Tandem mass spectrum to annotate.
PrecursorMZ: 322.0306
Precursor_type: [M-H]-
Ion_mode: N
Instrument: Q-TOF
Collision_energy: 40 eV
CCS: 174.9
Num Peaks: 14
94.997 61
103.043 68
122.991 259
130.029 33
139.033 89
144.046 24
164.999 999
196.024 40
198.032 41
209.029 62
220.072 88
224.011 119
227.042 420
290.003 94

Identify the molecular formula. C15H14ClNO3S. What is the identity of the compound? methyl 4-chloro-2-methyl-3-[2-(thiophen-3-yl)acetamido]benzoate. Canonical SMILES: COC(=O)c1ccc(Cl)c(NC(=O)Cc2ccsc2)c1C.
